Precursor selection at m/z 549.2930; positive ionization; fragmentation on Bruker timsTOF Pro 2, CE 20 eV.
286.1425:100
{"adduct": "[2M+Na]+", "formula": "C15H21NO3"}
